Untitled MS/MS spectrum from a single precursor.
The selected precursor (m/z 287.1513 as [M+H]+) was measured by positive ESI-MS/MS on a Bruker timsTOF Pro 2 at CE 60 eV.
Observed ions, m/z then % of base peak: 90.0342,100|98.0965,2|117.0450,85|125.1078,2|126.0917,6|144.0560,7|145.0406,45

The [M+H]+ assignment implies a neutral mass of 287.1513 - 1.0073 = 286.1440 Da.
23 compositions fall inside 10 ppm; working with C15H18N4O2 (+3.7 ppm; RDBE 9).
Fragment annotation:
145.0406 C8H5N2O+, loss of C7H14N2O
144.0560 C8H6N3+, loss of C7H13NO2
126.0917 C7H12NO+, loss of C8H7N3O
117.0450 C7H5N2+, loss of C8H14N2O2
90.0342 C6H4N+, loss of C9H15N3O2
Fragmentation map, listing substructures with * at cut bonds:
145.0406 *C(=O)c1cccc2cn[nH]c12
126.0917 *C(C)CN1CCCC1=O
117.0450 *c1cccc2cn[nH]c12
Compound: CC(CN1CCCC1=O)NC(=O)c1cccc2cn[nH]c12; Formula: C15H18N4O2
